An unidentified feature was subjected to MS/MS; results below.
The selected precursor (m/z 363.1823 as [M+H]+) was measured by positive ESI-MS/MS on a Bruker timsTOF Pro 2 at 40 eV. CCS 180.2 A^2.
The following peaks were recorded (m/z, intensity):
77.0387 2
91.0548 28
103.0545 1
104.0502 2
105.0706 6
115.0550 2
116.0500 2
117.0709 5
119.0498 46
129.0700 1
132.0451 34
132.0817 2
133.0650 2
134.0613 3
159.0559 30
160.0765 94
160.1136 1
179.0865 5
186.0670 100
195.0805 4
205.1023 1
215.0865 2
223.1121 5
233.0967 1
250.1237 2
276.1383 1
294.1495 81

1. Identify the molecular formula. C21H22N4O2
2. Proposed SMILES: CC1(c2ccccc2)CN(C(=O)c2ccccc2Cn2cncn2)CCO1
